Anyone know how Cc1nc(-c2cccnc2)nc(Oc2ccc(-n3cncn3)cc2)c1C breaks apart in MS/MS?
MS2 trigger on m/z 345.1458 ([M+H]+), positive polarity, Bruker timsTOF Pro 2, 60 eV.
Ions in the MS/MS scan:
105.0456 100
221.0847 27
262.1097 19
318.1357 19
184.0877 10
220.0878 10
143.0615 10
172.0866 8
90.0351 7
79.0428 7
274.1091 7
78.0353 6
CCS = 182.4
